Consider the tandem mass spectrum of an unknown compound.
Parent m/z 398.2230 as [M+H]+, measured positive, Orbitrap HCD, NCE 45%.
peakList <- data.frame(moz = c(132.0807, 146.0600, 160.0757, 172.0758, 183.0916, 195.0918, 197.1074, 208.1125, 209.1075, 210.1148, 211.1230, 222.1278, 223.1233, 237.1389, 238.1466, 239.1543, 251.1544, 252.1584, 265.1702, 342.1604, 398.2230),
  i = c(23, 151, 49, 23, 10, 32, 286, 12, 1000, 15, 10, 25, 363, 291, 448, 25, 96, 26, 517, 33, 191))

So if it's [M+H]+, the molecule itself is 398.2230 - 1.0073 = 397.2157 Da.
The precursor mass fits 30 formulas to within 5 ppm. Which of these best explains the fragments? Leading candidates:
C26H27N3O +0.8 ppm, 99%
C13H26F3N9O2 -1.1 ppm, 68%
C16H25F2N9O +1.8 ppm, 49%
C23H28FN3O2 -2.1 ppm, 98%
C19H24FN9 +4.7 ppm, 92%
Coverage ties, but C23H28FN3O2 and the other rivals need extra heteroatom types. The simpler C26H27N3O is right (+0.8 ppm; RDBE 15).
With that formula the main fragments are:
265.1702 C18H21N2+, loss of C8H7NO
238.1466 C16H18N2+, loss of C10H10NO
237.1389 C16H17N2+, loss of C10H11NO
223.1233 C15H15N2+, loss of C11H13NO
209.1075 C14H13N2+, loss of C12H15NO
On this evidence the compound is STAT5-IN-2 (C26H27N3O), SMILES CC1(C)CCN(CCOc2ccc3[nH]ccc3c2)c2ccc(-c3cccnc3)cc21.
